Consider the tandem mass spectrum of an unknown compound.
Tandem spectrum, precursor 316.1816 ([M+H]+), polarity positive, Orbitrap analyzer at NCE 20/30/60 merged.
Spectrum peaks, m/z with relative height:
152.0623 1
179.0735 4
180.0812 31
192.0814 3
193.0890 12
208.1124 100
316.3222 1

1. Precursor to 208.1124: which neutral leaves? C6H8N2
2. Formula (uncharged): C21H21N3
3. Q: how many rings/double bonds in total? 13
4. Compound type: Indoles and derivatives / Carbazoles
5. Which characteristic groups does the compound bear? secondary amine, benzene ring, pyridine, indole
6. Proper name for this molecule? cmp-5
7. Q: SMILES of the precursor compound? n1ccccc1CNCc1ccc2c(c1)c1ccccc1n2CC
